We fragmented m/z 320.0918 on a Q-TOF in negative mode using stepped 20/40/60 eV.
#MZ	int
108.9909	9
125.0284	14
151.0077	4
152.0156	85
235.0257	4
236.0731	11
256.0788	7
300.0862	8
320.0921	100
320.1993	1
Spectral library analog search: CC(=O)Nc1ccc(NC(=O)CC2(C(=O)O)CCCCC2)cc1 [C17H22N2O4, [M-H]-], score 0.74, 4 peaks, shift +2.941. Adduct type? [M-H]-. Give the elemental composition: C14H15F4NO3. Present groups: amide; benzene ring; trifluoromethyl; aryl fluoride. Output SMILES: FC(F)(F)CC(=O)Nc1cc(F)ccc1OCC1CCCO1. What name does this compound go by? 3,3,3-trifluoro-N-{5-fluoro-2-[(oxolan-2-yl)methoxy]phenyl}propanamide.
